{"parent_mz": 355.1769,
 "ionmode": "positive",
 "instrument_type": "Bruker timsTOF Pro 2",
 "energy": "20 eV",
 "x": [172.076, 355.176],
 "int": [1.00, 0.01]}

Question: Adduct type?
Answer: [M+H]+
Question: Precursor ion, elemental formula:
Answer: C19H23N4O3+
Question: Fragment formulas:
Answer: 172.076 C11H10NO+
Question: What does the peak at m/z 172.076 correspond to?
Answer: C11H10NO+
Question: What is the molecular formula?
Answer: C19H22N4O3
Question: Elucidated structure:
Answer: CCn1cc(C(=O)N2CC(C)OC(c3nnc(C)o3)C2)c2ccccc21
